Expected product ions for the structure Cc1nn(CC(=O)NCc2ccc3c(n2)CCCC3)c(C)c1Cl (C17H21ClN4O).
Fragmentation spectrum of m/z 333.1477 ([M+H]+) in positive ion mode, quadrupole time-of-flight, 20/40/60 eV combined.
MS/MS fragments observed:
m/z|Intensität
105.071|49
143.038|260
146.097|441
161.109|130
163.124|114
171.033|92
203.119|123
333.148|999
CCS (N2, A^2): 183.4
